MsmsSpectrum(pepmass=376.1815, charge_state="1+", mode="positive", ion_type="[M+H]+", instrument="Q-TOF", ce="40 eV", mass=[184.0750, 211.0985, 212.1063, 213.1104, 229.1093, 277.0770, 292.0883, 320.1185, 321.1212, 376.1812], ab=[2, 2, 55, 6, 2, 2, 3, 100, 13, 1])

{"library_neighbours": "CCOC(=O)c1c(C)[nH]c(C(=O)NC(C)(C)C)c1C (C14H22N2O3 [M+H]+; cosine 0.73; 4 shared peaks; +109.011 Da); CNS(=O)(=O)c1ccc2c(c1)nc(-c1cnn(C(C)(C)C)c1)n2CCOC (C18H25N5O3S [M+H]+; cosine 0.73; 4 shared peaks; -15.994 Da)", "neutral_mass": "375.1729", "formula": "C18H25N5O2S", "neutral_losses": "C4H8 (butene) to 320.1185", "rdbe": "9", "smiles": "CCn1c(-c2cnn(C(C)(C)C)c2)nc2cc(S(=O)(=O)N(C)C)ccc21", "name": "2-(1-tert-butyl-1H-pyrazol-4-yl)-1-ethyl-N,N-dimethyl-1H-1,3-benzodiazole-5-sulfonamide"}
